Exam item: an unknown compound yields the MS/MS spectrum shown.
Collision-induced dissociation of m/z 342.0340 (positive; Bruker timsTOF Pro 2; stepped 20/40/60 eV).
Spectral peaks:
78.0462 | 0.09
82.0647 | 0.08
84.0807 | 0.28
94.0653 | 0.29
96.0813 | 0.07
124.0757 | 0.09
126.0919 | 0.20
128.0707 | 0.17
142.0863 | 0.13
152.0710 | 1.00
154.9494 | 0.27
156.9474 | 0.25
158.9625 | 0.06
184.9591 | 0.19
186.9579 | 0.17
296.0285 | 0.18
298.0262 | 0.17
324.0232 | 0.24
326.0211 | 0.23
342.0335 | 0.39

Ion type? [M+H]+
Formula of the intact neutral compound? C14H16BrNO4
Annotated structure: O=C(O)C1CCCN(C(=O)COc2cccc(Br)c2)C1
